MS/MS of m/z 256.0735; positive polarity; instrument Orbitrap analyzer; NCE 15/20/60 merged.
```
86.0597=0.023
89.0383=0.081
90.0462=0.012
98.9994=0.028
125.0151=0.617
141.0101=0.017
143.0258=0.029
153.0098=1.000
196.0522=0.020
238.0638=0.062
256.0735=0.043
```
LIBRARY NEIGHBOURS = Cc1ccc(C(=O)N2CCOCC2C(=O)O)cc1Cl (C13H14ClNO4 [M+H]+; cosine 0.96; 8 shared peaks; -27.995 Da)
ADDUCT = [M+H]+
FORMULA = C12H14ClNO3
FRAGMENTS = 238.0638 C12H13ClNO2+; 153.0098 C8H6ClO+; 125.0151 C7H6Cl+; 89.0383 C7H5+
NEUTRAL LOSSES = H2O (water) to 238.0638
DIAGNOSTIC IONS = 125.0151 = chlorobenzyl
SMILES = Cc1cc(Cl)ccc1C(=O)NC(C)CC(=O)O
